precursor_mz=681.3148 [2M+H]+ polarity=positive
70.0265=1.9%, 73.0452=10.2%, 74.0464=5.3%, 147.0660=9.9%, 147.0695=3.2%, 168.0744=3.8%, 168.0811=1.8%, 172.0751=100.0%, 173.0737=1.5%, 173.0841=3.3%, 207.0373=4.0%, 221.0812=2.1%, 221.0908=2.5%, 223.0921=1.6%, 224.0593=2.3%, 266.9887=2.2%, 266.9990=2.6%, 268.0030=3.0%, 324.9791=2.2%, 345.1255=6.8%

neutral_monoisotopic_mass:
340.1535
Give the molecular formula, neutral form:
C18H20N4O3
Note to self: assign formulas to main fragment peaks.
172.0751 C11H10NO+
Which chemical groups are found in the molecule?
amide, benzene ring, indole, morpholine
Inferred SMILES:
Cc1nnc(C2CN(C(=O)c3cc4c(C)c(C)ccc4[nH]3)CCO2)o1
Instrument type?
Bruker timsTOF Pro 2
Which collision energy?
60 eV
Collision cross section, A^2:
242.0
